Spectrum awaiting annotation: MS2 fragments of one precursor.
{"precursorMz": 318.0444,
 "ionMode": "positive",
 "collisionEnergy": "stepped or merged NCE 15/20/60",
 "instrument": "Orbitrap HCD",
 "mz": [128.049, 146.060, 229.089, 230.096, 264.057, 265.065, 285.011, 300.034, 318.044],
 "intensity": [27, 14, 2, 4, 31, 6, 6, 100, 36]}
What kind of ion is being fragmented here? [M+H]+. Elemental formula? C17H13Cl2NO. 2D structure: OC(Cc1ccc2ccccc2n1)c1ccc(Cl)c(Cl)c1.
